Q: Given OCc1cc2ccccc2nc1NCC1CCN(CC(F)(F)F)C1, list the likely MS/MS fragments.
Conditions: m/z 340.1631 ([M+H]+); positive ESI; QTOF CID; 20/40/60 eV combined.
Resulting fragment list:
peak_mz	110.0216	115.0548	116.0518	140.0500	142.0658	144.0668	164.0688	166.0834	169.0769	171.0924	181.0801	182.0886	183.0924	194.0963	195.0936	196.1004	197.1074	211.1235	322.1525	340.1642
I	4.7	10.5	3.8	3.6	32.3	4.5	41.6	5.3	5.2	10.7	4.2	4.2	3.2	3.2	4.6	5.1	4.0	10.2	7.3	100.0
